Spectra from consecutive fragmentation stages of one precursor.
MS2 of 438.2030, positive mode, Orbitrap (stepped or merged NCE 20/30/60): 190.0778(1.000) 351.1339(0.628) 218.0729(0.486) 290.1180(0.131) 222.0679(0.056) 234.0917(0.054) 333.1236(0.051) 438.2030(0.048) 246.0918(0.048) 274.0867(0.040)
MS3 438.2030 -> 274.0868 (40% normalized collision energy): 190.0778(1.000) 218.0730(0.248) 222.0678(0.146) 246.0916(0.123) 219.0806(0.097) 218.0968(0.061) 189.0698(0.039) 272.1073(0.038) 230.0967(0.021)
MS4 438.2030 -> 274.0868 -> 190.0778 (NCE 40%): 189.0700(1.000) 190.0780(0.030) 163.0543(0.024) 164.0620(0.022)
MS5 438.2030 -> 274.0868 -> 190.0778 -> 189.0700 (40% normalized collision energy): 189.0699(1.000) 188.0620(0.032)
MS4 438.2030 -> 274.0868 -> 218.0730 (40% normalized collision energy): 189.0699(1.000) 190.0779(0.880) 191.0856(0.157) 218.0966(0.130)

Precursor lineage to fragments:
C24H28N3O5+ -(C6H16N2O3)-> C18H12NO2+ -(C3H2NO2)-> C15H10+ -(H)-> C15H9+
C24H28N3O5+ -(C6H16N2O3)-> C18H12NO2+ -(C2H2NO)-> C16H10O+
Q: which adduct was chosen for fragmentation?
[M+H]+
Which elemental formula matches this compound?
C24H27N3O5
To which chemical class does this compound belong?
Benzenoids > Benzene and substituted derivatives > Benzoic acids and derivatives
Give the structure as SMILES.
CC(O)C(NC(=O)c1ccc(C#Cc2ccc(CN3CCOCC3)cc2)cc1)C(=O)NO
